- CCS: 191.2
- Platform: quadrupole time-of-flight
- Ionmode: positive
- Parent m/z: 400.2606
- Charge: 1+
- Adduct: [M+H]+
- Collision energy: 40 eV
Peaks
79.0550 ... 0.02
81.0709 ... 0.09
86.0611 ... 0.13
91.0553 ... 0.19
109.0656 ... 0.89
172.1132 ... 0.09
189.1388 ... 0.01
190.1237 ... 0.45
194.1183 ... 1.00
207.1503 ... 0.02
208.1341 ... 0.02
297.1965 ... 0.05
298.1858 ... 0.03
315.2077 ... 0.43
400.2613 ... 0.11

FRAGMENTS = 315.2077 C19H27N2O2+, 194.1183 C11H16NO2+, 190.1237 C12H16NO+, 172.1132 C12H14N+, 109.0656 C7H9O+, 91.0553 C7H7+, 86.0611 C4H8NO+, 81.0709 C6H9+
FORMULA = C23H33N3O3
RDBE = 9
SMILES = O=C(NCC1CC(O)CN1Cc1ccccc1)C1CCCCC1N1CCCC1=O
